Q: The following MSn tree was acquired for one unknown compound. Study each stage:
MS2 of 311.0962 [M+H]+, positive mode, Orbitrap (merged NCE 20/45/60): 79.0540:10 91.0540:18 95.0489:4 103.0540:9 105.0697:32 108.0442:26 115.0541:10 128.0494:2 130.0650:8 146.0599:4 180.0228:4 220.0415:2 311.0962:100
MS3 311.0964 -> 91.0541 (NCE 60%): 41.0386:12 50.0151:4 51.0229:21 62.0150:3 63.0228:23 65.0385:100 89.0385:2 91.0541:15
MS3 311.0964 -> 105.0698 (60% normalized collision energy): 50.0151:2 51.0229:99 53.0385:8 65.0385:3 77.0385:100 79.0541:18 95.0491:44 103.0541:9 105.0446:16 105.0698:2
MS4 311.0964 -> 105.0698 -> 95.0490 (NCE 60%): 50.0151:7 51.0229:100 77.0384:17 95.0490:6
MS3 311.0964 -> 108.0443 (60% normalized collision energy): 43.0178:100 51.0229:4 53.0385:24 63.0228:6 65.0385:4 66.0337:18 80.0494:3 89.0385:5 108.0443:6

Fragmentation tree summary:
C16H15N4OS+ -(C9H8N4OS)-> C7H7+
C16H15N4OS+ -(C8H6N4OS)-> C8H9+
Question: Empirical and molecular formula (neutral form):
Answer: C16H14N4OS
Question: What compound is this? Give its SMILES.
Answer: Cc1occc1-c1nnc2sc(CCc3ccccc3)nn12
